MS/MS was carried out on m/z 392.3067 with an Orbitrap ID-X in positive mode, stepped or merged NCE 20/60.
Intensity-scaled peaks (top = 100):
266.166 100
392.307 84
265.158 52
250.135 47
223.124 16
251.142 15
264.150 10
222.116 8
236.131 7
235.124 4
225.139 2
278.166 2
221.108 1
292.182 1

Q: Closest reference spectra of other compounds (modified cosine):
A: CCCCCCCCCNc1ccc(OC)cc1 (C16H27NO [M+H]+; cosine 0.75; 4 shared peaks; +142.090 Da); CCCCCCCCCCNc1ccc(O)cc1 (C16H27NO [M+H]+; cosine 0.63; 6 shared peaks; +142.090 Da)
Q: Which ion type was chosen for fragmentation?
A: [M]+
Q: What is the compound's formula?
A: C26H38N3+
Q: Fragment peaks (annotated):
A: 266.166 C17H20N3+; 265.158 C17H19N3+; 250.135 C16H16N3+
Q: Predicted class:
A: Benzoquinolines
Q: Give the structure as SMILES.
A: CCCCCCCCC[n+]1c2cc(N(C)C)ccc2cc2ccc(N(C)C)cc21
Q: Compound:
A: 3,6-Bis(dimethylamino)-10-nonylacridinium
